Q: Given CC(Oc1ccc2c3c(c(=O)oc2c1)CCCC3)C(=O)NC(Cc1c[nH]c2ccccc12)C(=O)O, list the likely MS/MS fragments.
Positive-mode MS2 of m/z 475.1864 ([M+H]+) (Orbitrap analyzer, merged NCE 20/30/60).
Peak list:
# Dominant [above 30% of base peak]
130.0651 [C9H8N+]; 146.0602; 158.0840 [C10H10N2+]; 159.0917 [C10H11N2+]; 170.0603 [C11H8NO+]; 188.0705 [C11H10NO2+]; 215.1070 [C14H15O2+]; 243.1014 [C15H15O3+]; 429.1806 [C26H25N2O4+]
# Intermediate [5-30%]
132.0809 [C9H10N+]; 168.0811; 185.1074 [C12H13N2+]; 214.1102 [C13H14N2O+]; 217.0863 [C13H13O3+]; 288.1229 [C16H18NO4+]; 475.1852 [C27H27N2O6+]
